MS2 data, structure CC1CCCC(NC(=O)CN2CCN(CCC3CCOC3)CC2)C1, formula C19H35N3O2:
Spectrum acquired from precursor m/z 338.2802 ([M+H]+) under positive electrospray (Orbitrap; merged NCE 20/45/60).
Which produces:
mass/charge,height [%]
67.054,4
69.070,16
70.065,14
79.054,5
81.070,4
97.065,34
98.084,38
140.107,6
142.123,13
182.142,5
197.165,86
338.280,100
